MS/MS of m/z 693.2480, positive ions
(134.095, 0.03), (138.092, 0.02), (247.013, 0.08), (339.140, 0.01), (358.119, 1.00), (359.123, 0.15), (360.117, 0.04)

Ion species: [2M+Na]+
Based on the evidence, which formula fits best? C18H22ClNO3
Record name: 2-(4-chlorophenyl)-2-methyl-4-{octahydrocyclopenta[b]pyrrol-1-yl}-4-oxobutanoic acid
Assigned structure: CC(CC(=O)N1CCC2CCCC21)(C(=O)O)c1ccc(Cl)cc1
Instrument: Bruker timsTOF Pro 2
Collision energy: 20/40/60 eV combined
Collision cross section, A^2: 256.1
